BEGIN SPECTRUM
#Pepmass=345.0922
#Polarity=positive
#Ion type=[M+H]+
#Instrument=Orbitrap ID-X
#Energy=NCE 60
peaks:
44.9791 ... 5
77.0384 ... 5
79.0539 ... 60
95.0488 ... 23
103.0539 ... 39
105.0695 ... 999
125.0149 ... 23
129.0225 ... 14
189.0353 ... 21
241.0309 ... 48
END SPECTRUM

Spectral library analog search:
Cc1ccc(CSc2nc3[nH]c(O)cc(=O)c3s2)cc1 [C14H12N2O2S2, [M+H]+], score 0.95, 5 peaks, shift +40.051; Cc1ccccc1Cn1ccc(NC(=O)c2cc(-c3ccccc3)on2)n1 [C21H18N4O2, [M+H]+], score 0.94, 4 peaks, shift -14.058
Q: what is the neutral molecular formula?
C17H17ClN4S
How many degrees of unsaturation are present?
11
Canonical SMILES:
Cc1ccccc1CSc1nnc(Cc2ccc(Cl)cc2)n1N
What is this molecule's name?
3-(4-chlorobenzyl)-5-[(2-methylbenzyl)sulfanyl]-4H-1,2,4-triazol-4-amine
